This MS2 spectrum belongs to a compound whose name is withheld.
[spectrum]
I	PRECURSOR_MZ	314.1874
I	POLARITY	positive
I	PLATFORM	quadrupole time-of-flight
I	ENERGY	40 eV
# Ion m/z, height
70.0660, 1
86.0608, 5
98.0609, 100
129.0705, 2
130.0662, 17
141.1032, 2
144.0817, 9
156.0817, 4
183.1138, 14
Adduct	[M+H]+
Formula	C18H23N3O2
Smiles	C1CCN1C(=O)CN1CCOCC1Cc1c[nH]c2ccccc12
